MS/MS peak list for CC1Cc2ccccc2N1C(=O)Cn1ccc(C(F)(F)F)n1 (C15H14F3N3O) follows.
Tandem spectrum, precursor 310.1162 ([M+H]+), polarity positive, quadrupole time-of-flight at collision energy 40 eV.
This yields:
91.054 / 32; 99.035 / 47; 101.020 / 103; 106.065 / 93; 116.050 / 53; 117.057 / 78
118.065 / 394; 128.063 / 60; 129.026 / 42; 129.070 / 238; 130.067 / 146; 131.073 / 244
133.089 / 125; 134.096 / 171; 144.081 / 33; 146.061 / 52; 146.097 / 739; 149.033 / 999
156.081 / 501; 174.092 / 44
CCS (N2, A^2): 168.5
